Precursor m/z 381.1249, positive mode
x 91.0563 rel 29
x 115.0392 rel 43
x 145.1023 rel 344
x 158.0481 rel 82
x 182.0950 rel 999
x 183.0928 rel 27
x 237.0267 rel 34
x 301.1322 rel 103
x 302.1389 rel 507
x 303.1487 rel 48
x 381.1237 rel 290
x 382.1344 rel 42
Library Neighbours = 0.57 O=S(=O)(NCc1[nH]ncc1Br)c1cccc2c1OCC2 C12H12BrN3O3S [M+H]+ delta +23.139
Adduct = [M+Na]+
Formula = C19H22N2O3S
Smiles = CC1(C)CC(NC(=O)c2ccccc2NS(C)(=O)=O)c2ccccc21
Instrument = Bruker timsTOF Pro 2
Collision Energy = 40 eV
Ccs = 180.2
